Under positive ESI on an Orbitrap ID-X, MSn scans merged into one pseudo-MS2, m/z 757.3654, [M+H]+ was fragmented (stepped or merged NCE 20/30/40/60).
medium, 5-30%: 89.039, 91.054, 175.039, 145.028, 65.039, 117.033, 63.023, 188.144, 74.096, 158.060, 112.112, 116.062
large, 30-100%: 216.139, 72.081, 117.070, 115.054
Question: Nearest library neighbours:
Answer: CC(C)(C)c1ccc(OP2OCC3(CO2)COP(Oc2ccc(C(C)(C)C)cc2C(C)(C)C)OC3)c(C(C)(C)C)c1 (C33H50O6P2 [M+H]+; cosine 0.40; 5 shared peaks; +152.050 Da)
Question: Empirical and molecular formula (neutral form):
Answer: C42H52N4O7S
Question: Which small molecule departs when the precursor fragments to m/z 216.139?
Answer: C28H35N3O6S
Question: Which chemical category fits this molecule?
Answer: Organic acids and derivatives > Peptidomimetics > Hybrid peptides
Question: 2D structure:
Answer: c1(OC)ccc2cc(S(=O)(=O)NC(CC(=O)NC(Cc3ccc(CN4C(C)CCCC4C)cc3)C(=O)N(C)C(C)C)c3ccc4c(c3)OCO4)ccc2c1
